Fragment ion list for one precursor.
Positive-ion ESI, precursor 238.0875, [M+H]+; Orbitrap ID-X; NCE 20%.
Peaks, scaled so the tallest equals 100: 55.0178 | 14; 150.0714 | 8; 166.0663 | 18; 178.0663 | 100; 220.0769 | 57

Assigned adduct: [M+H]+. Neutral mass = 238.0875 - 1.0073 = 237.0802 Da.
Q: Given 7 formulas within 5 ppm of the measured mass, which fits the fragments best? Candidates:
C12H12FNO3 +0.4 ppm, 100%
C9H17Cl2N3 +1.1 ppm, 0%
C7H13ClFN5O +4.0 ppm, 96%
C9H13F2NO4 -4.4 ppm, 36%
C6H13FN5O2P +4.8 ppm, 100%
Equal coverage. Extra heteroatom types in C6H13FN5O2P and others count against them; C12H12FNO3 stands (+0.4 ppm, RDBE 7).
Explaining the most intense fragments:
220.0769 C12H11FNO2+, loss of water (H2O)
178.0663 C10H9FNO+, loss of acetic acid (C2H4O2)
166.0663 C9H9FNO+, loss of C3H4O2
150.0714 C9H9FN+, loss of C3H4O3
55.0178 C3H3O+, loss of C9H10FNO2
Fragment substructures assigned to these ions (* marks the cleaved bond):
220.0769 *C(=O)CCN1C(=O)CCc2cc(F)ccc21
178.0663 *CN1C(=O)CCc2cc(F)ccc21
166.0663 *N1C(=O)CCc2cc(F)ccc21
The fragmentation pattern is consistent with O=C(O)CCN1C(=O)CCc2cc(F)ccc21, formula C12H12FNO3.
